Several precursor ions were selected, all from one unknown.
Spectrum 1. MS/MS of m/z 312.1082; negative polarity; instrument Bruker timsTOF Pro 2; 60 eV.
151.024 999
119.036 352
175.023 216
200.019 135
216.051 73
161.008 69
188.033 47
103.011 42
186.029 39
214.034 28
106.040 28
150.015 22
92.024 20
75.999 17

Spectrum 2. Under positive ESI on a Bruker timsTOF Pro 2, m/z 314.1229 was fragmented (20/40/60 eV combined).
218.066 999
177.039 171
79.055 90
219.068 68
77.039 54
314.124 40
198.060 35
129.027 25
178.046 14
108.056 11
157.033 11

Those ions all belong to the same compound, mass 313.1155 from 312.1082 as [M-H]-, 313.1156 from 314.1229 as [M+H]+.
Formula: C13H14F3N5O
Fragments: from the [M+H]+ precursor, 218.066 C7H7F3N5+
Smiles: Cc1cc(NC2C=CC(CO)C2)n2nc(C(F)(F)F)nc2n1
